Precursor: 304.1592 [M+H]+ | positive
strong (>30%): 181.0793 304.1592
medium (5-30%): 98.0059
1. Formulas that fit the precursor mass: C16H27Cl2N (-0.4 ppm), C15H21N5S (+0.5 ppm), C10H24F2N3O3P (-1.4 ppm), C11H24ClF2N3O2 (-1.9 ppm), C12H22FN5OS (-3.3 ppm); 10 CHNOPSFCl formulas within 5 ppm
2. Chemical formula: C15H21N5S
3. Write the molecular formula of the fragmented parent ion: C15H22N5S+
4. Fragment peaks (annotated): 181.0793 C9H13N2S+, 98.0059 C4H4NS+
5. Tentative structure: Cc1cnc(N(C)C2CCCN(Cc3cncs3)C2)nc1
6. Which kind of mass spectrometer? Orbitrap ID-X
7. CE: 20% (normalized)
